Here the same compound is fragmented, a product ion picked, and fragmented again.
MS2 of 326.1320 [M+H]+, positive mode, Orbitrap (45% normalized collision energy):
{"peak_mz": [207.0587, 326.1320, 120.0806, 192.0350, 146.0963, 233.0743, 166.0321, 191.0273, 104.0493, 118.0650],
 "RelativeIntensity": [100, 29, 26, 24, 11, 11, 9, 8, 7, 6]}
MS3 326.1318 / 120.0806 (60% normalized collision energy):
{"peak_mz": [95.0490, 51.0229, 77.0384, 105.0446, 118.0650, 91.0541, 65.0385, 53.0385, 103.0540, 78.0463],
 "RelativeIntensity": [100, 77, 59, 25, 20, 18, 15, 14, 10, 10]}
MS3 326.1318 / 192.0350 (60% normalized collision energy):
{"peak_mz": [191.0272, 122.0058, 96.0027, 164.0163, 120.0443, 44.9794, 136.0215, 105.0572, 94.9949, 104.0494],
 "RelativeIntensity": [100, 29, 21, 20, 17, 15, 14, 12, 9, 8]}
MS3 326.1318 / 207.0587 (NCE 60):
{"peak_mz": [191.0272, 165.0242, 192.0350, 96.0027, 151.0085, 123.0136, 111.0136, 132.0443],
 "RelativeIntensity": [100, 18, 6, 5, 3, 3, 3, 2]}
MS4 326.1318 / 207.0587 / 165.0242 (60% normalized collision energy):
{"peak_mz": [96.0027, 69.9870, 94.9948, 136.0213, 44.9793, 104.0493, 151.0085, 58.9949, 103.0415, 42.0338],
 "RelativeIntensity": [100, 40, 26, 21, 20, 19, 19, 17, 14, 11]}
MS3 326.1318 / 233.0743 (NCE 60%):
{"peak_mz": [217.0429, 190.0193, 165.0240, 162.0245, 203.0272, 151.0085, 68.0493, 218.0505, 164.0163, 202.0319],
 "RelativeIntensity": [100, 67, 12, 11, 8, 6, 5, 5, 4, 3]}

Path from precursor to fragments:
C18H20N3OS+, minus C10H10N2OS gives C8H10N+
C18H20N3OS+, minus C9H12N gives C9H8N2OS+
C18H20N3OS+, minus C8H9N gives C10H11N2OS+, minus C2H4N gives C8H7NOS+
C18H20N3OS+, minus C6H7N gives C12H13N2OS+
Predicted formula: C18H19N3OS
Structure, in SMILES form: COc1cccc2sc(N3CCN(c4ccccc4)CC3)nc12
